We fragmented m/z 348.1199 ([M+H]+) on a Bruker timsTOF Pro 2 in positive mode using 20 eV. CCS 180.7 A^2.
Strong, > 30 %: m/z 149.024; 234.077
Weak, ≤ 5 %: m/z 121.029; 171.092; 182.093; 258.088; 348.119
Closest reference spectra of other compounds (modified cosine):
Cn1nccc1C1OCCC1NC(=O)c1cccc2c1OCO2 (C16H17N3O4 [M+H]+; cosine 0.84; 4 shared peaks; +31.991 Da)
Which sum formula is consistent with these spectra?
C16H17N3O6
Annotate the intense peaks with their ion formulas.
234.077 C12H12NO4+; 149.024 C8H5O3+
Predicted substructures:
carboxylic acid; amide; methoxy; benzene ring; morpholine
2D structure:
COCc1nc(C2COCCN2C(=O)c2cccc(C(=O)O)c2)no1
